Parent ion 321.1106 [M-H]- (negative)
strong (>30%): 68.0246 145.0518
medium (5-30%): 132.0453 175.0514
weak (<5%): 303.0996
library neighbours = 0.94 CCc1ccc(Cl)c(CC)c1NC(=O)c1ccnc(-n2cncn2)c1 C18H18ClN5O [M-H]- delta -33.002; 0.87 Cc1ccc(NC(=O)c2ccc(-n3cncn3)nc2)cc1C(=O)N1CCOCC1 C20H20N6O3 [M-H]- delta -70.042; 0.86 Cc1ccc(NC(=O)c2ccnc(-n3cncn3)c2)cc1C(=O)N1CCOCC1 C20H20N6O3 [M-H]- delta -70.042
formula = C16H14N6O2
groups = amide; benzene ring; pyridine
smiles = Cc1ccc(C(N)=O)cc1NC(=O)c1ccnc(-n2cncn2)c1
name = N-(5-carbamoyl-2-methylphenyl)-2-(1H-1,2,4-triazol-1-yl)pyridine-4-carboxamide
instrument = Bruker timsTOF Pro 2
collision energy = 40 eV
ccs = 191.7
